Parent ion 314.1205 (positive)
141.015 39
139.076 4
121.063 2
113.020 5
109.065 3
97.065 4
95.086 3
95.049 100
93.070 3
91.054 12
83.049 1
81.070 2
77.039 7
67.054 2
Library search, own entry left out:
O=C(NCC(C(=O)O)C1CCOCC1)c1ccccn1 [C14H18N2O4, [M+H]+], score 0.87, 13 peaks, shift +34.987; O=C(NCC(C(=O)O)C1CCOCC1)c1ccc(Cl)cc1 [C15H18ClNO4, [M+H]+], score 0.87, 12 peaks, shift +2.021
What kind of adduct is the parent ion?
[M+H]+
Mass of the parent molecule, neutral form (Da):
313.1126
Formula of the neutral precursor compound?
C15H17F2NO4
Report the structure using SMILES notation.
O=C(NCC(C(=O)O)C1CCOCC1)c1cc(F)cc(F)c1
Instrument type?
Bruker timsTOF Pro 2
Energy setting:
40 eV
Collision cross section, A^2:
240.1
